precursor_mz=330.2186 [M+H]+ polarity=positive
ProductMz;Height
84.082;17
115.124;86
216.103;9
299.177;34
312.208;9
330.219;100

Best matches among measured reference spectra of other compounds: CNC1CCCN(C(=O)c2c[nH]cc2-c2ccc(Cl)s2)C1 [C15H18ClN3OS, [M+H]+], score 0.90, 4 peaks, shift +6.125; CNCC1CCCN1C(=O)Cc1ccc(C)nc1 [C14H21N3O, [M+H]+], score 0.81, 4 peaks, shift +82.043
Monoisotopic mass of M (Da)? 329.2103
Formula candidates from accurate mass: C12H27N9S (+0.9 ppm), C19H27N3O2 (+3.0 ppm), C14H25F2N7 (-8.0 ppm), C16H28F5N (-8.7 ppm), C24H27N (-9.2 ppm); 19 CHNOPSFCl formulas within 10 ppm
Molecular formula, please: C19H27N3O2
Which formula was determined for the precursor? C19H28N3O2+
Interpreted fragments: 312.208 C19H26N3O+, 299.177 C18H23N2O2+, 216.103 C13H14NO2+, 115.124 C6H15N2+, 84.082 C5H10N+
Structural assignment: CNCC1CCCN1C(=O)C1CCN(c2ccc(C)c(C)c2)C1=O
Which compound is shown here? 1-(3,4-dimethylphenyl)-3-{2-[(methylamino)methyl]pyrrolidine-1-carbonyl}pyrrolidin-2-one
Instrument: Bruker timsTOF Pro 2
Collision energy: 20 eV
CCS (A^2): 186.1
